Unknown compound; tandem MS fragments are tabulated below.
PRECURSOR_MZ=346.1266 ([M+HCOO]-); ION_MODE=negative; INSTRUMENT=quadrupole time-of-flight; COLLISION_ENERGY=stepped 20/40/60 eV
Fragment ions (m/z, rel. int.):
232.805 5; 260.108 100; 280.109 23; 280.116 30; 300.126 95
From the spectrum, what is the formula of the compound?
C15H18F3NO2
Q: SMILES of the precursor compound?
Cc1ccccc1C1CC(NC(=O)COCC(F)(F)F)C1
